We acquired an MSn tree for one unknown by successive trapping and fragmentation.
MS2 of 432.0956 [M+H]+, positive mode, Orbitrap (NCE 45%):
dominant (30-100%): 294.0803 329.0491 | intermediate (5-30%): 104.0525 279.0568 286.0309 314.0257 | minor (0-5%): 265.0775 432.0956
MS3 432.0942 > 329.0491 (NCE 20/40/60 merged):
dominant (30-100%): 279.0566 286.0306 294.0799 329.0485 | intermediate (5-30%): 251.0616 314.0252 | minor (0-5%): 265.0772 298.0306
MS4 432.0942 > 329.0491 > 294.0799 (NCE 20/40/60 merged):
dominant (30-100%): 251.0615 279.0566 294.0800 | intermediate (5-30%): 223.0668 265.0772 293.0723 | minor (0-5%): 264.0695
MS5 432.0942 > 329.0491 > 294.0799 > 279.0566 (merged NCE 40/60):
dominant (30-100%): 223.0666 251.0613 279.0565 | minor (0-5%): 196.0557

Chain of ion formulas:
C21H20ClFN3O2S+ -(C4H9NS)-> C17H11ClFN2O2+ -(Cl)-> C17H11FN2O2+ -(CH3)-> C16H8FN2O2+
formula	C21H19ClFN3O2S
smiles	COc1ccc(Nc2c(C(=O)N3CCSCC3)cnc3ccc(F)cc23)cc1Cl
